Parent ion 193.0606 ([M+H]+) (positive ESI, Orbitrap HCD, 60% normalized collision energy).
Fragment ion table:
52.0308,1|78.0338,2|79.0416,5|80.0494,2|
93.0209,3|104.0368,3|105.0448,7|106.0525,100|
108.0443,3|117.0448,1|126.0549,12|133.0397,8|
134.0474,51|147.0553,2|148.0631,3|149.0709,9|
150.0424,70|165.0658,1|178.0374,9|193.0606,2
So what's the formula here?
C9H8N2O3
Propose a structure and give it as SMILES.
COc1ccn2c(C(=O)O)cnc2c1
Name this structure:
7-METHOXYIMIDAZO[1,2-A]PYRIDINE-3-CARBOXYLIC ACID
